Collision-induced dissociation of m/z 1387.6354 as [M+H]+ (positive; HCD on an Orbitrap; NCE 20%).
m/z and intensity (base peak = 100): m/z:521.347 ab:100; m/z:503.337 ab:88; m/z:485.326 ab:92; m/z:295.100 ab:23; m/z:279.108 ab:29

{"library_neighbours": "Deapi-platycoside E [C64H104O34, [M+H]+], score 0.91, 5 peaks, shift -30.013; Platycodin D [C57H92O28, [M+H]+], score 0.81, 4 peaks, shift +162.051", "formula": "C63H102O33", "fragments": "279.108 C11H19O8+", "class": "Lipids and lipid-like molecules / Prenol lipids", "np_class": "Terpenoids / Triterpenoids", "smiles": "O1C(CO)C(O)C(O)C(O)C1OCC1OC(OC2C(O)CC3(C)C(CCC4(C)C3CC=C3C5CC(C)(C)CCC5(C(=O)OC5OCC(O)C(O)C5OC5OC(C)C(OC6OCC(O)C(OC7OCC(O)(CO)C7O)C6O)C(O)C5O)C(O)CC34C)C2(CO)CO)C(O)C(O)C1O", "name": "platycodin D3", "main_family": "Campanulaceae"}
